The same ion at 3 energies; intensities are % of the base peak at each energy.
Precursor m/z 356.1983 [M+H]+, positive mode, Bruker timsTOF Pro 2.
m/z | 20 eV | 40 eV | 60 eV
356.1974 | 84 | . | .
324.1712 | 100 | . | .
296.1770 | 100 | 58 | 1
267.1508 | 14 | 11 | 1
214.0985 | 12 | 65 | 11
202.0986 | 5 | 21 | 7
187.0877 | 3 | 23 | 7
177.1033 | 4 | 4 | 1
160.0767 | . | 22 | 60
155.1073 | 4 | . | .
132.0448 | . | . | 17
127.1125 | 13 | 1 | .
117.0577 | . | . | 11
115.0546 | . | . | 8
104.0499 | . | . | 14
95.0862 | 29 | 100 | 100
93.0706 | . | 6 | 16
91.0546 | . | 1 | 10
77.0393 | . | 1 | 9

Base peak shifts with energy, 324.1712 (C19H22N3O2+) first, then 95.0862 (C7H11+) at the top of the ramp.
Q: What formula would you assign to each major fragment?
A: 324.1712 C19H22N3O2+; 296.1770 C18H22N3O+; 267.1508 C17H19N2O+; 214.0985 C12H12N3O+; 202.0986 C11H12N3O+; 187.0877 C11H11N2O+; 160.0767 C10H10NO+; 132.0448 C8H6NO+
Q: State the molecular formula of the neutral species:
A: C20H25N3O3
Q: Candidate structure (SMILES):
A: COCCC1(c2nc(-c3cccc(N4CCCC4=O)c3)no2)CCCC1
